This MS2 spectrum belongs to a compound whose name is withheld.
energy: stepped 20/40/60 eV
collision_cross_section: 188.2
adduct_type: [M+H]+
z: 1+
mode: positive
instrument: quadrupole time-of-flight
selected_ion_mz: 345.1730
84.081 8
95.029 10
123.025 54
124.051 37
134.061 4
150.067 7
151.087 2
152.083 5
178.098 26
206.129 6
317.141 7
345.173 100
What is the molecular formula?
C18H21FN4O2
What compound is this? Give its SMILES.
CCOc1cc(N2CCC(NC(=O)c3ccccc3F)CC2)ncn1
